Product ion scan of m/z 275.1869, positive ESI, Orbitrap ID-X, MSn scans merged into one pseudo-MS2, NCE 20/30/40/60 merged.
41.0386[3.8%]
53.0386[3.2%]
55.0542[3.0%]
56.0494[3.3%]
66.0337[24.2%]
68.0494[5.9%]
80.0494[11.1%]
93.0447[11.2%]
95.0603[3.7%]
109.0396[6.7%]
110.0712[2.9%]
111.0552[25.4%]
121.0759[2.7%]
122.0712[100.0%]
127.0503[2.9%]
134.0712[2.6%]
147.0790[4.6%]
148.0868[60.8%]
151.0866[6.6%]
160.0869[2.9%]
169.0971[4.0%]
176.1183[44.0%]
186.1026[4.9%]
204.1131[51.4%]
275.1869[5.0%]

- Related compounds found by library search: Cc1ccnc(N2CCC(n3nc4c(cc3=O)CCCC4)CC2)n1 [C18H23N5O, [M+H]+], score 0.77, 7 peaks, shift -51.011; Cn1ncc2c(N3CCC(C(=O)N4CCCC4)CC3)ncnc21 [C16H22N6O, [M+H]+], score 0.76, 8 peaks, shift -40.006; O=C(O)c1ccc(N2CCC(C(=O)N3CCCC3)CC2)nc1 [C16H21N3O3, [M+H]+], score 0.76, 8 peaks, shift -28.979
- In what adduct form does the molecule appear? [M+H]+
- Empirical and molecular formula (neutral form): C15H22N4O
- Write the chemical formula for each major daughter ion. 204.1131 C11H14N3O+, 176.1183 C10H14N3+, 148.0868 C8H10N3+, 122.0712 C6H8N3+, 66.0337 C4H4N+
- Mass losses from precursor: C4H9N (pyrrolidine) to 204.1131
- Give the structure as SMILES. Cc1ccnc(N2CCC(C(=O)N3CCCC3)CC2)n1
